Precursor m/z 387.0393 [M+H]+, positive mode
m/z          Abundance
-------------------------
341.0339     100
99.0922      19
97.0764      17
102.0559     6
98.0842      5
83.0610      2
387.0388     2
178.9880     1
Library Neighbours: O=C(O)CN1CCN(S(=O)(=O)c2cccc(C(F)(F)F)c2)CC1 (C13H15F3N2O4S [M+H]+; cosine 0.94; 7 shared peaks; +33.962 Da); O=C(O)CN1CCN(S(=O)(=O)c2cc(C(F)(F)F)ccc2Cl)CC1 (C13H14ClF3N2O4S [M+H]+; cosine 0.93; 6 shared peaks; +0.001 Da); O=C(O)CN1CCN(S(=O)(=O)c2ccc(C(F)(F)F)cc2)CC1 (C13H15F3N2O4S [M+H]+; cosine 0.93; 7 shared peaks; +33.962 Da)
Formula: C13H14ClF3N2O4S
Precursor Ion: C13H15ClF3N2O4S+
Fragments: 341.0339 C12H13ClF3N2O2S+; 102.0559 C4H8NO2+; 99.0922 C5H11N2+; 98.0842 C5H10N2+; 97.0764 C5H9N2+
Neutral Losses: CH2O2 (formic acid (or H2O + CO)) to 341.0339
Smiles: O=C(O)CN1CCN(S(=O)(=O)c2ccc(Cl)c(C(F)(F)F)c2)CC1
Instrument: Bruker timsTOF Pro 2
Collision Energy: 40 eV
Ccs: 186.0
